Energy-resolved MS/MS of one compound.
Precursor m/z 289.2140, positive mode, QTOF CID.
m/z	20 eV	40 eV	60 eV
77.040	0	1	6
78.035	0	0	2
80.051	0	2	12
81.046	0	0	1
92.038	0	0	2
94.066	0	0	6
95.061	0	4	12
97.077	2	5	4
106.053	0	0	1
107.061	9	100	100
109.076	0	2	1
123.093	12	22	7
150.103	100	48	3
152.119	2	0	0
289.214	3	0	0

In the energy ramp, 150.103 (C8H12N3+) starts as the base peak and 107.061 (C6H7N2+) ends as it.
1. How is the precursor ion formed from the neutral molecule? [M+H]+
2. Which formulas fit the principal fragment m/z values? 150.103 C8H12N3+, 123.093 C7H11N2+, 107.061 C6H7N2+, 95.061 C5H7N2+, 80.051 C5H6N+
3. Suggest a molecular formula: C15H24N6
4. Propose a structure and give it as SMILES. CCn1ccnc1C(C)NCc1cnn2c1CN(C)CC2
